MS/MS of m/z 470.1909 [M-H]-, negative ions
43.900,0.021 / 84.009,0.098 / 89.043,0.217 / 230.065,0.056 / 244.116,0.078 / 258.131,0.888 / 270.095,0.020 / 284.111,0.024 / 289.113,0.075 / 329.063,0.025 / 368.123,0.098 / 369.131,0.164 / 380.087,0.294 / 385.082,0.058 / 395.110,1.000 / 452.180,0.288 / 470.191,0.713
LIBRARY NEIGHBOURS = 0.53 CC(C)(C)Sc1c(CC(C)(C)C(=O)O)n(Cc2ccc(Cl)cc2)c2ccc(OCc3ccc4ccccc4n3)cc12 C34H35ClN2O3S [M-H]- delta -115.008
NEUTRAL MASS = 471.1999
FORMULA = C27H34ClNO2S
FRAGMENTS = 452.180 C27H31ClNOS-, 380.087 C22H19ClNOS-, 258.131 C16H20NS-
CLASS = N-alkylindoles
SMILES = CC(C)c1ccc2c(c1)c(SC(C)(C)C)c(CC(C)(C)C(=O)O)n2Cc1ccc(Cl)cc1
INSTRUMENT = Orbitrap ID-X
COLLISION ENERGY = NCE 30%
